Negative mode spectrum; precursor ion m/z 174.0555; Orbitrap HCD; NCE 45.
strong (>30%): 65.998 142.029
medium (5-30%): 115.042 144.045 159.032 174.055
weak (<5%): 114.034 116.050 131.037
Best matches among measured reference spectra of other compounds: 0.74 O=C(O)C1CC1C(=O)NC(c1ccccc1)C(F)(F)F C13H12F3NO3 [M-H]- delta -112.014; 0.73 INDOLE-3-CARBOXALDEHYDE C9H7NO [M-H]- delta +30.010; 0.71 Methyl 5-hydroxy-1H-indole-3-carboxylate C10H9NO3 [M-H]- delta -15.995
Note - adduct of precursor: [M-H]-
Neutral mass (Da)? 175.0633
Candidate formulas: C5H10ClN5 (+1.7 ppm), C10H9NO2 (-3.2 ppm), C5H9F4NO (+4.3 ppm)
Assigned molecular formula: C10H9NO2
Fragment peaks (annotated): 159.032 C9H5NO2-, 144.045 C9H6NO-, 142.029 C9H4NO-, 131.037 C8H5NO-, 116.050 C8H6N-, 115.042 C8H5N-, 114.034 C8H4N-
What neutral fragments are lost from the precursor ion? CH3 (a methyl radical) to 159.032; CH2O (formaldehyde) to 144.045; CH4O (methanol) to 142.029
Pathway/superclass/class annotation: Alkaloids; Tryptophan alkaloids
What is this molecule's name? Methyl indole-3-carboxylate
What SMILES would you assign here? COC(=O)c1c[nH]c2ccccc12
Known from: Aristolochia kaempferi, Aristolochia cucurbitifolia
